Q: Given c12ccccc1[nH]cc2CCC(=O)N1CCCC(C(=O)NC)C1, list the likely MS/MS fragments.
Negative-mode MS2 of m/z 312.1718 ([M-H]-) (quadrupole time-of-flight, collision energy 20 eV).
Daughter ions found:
S (> 30 %)	141.103; 183.114; 312.172
M (5–30 %)	116.051
CCS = 168.8
